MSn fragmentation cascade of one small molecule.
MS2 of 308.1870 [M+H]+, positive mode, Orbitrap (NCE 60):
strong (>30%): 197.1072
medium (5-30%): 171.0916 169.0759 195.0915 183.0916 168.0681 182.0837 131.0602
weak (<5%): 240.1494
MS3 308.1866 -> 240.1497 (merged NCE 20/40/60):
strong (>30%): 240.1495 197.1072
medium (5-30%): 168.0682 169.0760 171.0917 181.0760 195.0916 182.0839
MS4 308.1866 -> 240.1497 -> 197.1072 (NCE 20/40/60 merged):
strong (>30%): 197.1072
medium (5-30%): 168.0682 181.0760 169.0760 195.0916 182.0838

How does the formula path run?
C18H22N5+ -(C3H4N2)-> C15H18N3+ -(C2H5N)-> C13H13N2+
Formula	C18H21N5
Smiles	c1cnc2nc(C3CCN(CCn4cccn4)CC3)ccc2c1
